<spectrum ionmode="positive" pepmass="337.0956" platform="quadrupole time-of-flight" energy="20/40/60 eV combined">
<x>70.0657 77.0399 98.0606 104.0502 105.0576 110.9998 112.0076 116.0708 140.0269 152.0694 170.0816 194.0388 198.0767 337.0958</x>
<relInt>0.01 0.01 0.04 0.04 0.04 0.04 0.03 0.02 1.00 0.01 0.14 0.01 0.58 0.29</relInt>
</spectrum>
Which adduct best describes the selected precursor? [M+H]+. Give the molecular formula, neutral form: C16H17ClN2O4. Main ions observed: 198.0767 C9H12NO4+, 170.0816 C8H12NO3+, 140.0269 C7H7ClN+. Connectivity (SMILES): O=C(O)C1CCN(C(=O)C2CC(=O)N(c3ccc(Cl)cc3)C2)C1.
